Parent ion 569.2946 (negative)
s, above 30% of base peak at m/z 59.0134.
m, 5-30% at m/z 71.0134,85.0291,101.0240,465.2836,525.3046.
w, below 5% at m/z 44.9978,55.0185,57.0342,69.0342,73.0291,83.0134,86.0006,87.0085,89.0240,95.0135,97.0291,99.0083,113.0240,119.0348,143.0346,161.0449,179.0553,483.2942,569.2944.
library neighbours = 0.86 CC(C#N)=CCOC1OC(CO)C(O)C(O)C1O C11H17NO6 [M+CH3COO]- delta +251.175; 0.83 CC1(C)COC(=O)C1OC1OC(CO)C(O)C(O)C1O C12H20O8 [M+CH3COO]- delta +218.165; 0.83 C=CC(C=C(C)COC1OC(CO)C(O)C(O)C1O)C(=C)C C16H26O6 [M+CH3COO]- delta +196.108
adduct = [M-H]-
formula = C29H46O11
precursor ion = C29H45O11-
fragments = 525.3046 C28H45O9-; 465.2836 C26H41O7-; 101.0240 C4H5O3-; 71.0134 C3H3O2-; 59.0134 C2H3O2-
neutral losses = CO2 (carbon dioxide) to 525.3046
class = Prenol lipids / Terpene glycosides
smiles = C=C1C(OC2OC(CO)C(O)C(O)C2O)CC2C(C)(C)C(O)CCC2(C)C1CCC(C)=CCOC(=O)CC(=O)O
instrument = Orbitrap ID-X
collision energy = NCE 15/20/60 merged
